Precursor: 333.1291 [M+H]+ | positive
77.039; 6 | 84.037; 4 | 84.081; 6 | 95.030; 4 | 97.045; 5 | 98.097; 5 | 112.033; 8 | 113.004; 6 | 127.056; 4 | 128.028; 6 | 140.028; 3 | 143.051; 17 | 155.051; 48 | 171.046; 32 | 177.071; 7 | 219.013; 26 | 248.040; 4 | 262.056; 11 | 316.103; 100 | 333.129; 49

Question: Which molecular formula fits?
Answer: C14H21FN2O4S
Question: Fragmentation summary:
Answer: 316.103 C14H19FNO4S+; 219.013 C8H8FO4S+; 155.051 C8H8FO2+
Question: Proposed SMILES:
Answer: COc1cc(F)c(S(=O)(=O)N2CCCCC2CN)cc1OC
Question: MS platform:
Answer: Bruker timsTOF Pro 2
Question: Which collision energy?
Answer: 20/40/60 eV combined
Question: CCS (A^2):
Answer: 177.8
